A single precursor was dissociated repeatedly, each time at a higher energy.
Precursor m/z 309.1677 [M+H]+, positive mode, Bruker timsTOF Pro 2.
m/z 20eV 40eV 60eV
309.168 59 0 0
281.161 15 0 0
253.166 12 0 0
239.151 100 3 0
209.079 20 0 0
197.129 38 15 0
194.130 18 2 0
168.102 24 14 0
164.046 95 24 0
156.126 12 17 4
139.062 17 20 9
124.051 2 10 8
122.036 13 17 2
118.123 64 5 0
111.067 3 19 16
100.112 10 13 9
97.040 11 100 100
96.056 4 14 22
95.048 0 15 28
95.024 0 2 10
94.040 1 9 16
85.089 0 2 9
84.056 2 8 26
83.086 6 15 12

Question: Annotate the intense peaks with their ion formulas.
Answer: 209.079 C7H9N6O2+; 194.130 C10H16N3O+; 139.062 C5H7N4O+; 118.123 C6H16NO+; 111.067 C4H7N4+; 100.112 C6H14N+; 97.040 C4H5N2O+; 95.048 C6H7O+
Question: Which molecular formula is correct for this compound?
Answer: C13H20N6O3
Question: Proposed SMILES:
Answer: Cc1nc(Cn2cc(C(=O)NC(CO)C(C)(C)C)nn2)no1
